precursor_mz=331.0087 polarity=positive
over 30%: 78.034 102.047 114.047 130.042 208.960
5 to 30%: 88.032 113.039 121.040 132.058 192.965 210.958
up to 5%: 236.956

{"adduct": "[M+H]+", "formula": "C15H11BrN2O2", "smiles": "O=C(Nc1ccccn1)C1=Cc2cc(Br)ccc2OC1", "instrument": "Bruker timsTOF Pro 2", "collision_energy": "60 eV", "ccs": "170.9"}
